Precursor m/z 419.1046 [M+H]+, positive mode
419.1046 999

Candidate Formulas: C16H20F6N2S2 (+0.3 ppm), C14H18N4O11 (+0.3 ppm), C18H19ClN6O2S (-1.3 ppm), C18H16ClFN6O3 (+4.0 ppm), C13H14ClF3N10O (-4.6 ppm); 128 CHNOPSFCl formulas within 5 ppm
Formula: C18H19ClN6O2S
Instrument: Orbitrap ID-X
Collision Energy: NCE 20%
